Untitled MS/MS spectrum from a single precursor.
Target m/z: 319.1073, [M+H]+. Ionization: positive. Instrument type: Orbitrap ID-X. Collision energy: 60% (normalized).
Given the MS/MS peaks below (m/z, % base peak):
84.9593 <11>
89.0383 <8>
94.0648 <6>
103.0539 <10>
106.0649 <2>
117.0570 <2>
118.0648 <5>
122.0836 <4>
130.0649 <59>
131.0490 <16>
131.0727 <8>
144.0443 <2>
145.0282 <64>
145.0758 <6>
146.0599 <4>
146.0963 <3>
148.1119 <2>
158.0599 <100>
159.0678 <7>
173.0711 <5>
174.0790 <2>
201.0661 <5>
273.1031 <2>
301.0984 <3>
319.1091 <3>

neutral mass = 318.1004
precursor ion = C19H15N2O3+
fragments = 159.0678 C10H9NO+; 158.0599 C10H8NO+; 145.0758 C9H9N2+; 145.0282 C9H5O2+; 131.0727 C9H9N+; 130.0649 C9H8N+; 103.0539 C8H7+; 89.0383 C7H5+
formula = C19H14N2O3
smiles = O=C(NCc1ccc(-c2ccco2)nc1)c1cc2ccccc2o1
